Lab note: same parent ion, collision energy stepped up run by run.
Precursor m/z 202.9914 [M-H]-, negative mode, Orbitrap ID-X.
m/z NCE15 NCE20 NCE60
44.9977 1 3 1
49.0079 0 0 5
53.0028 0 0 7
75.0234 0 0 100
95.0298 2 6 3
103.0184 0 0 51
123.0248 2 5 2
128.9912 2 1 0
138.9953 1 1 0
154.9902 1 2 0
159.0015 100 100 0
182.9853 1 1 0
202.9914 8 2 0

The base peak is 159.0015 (C7H5ClFO-) when the collision energy is low and 75.0234 (C6H3-) when it is high.
Q: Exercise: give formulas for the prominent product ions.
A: 159.0015 C7H5ClFO-, 103.0184 C7H3O-, 75.0234 C6H3-
Q: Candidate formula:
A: C8H6ClFO3
Q: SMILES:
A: O=C(O)C(O)c1ccc(Cl)cc1F
